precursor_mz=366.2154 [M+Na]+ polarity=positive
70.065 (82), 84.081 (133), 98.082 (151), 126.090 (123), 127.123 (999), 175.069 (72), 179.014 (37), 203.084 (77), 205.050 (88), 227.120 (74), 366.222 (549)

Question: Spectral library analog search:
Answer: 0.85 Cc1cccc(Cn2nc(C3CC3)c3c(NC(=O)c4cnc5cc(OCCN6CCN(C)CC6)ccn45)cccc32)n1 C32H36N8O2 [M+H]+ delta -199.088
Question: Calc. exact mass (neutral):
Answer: 343.2260
Question: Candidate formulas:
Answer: C12H31ClFN7O (-0.2 ppm), C11H31FN7O2P (+0.3 ppm), C20H29N3O2 (+0.6 ppm), C13H29N9S (-1.4 ppm); 20 CHNOPSFCl formulas within 10 ppm
Question: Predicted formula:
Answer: C20H29N3O2
Question: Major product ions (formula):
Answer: 127.123 C7H15N2+, 98.082 C5H10N2+, 84.081 C5H10N+
Question: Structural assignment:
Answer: CN1CCN(CCOc2ccccc2NC(=O)C2CC=CCC2)CC1
Question: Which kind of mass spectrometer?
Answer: Bruker timsTOF Pro 2
Question: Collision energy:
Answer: stepped 20/40/60 eV
Question: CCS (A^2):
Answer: 185.6
